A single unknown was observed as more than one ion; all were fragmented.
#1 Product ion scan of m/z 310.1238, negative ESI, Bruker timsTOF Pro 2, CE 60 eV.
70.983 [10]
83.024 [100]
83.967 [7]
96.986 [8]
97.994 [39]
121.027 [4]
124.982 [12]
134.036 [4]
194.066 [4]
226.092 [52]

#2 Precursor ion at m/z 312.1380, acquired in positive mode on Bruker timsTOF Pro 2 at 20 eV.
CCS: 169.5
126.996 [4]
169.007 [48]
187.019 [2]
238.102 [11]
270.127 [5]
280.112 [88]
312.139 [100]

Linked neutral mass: 311.1311 from 310.1238 as [M-H]-; 311.1307 from 312.1380 as [M+H]+
formula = C14H21N3O3S
fragments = from the [M+H]+ precursor, 280.112 C13H18N3O2S+, 270.127 C12H20N3O2S+, 238.102 C11H16N3OS+, 169.007 C6H5N2O2S+, 126.996 C4H3N2OS+
smiles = COCC1CCCCN(C(=O)c2csc(NC(C)=O)n2)C1
name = N-{4-[3-(methoxymethyl)azepane-1-carbonyl]-1,3-thiazol-2-yl}acetamide
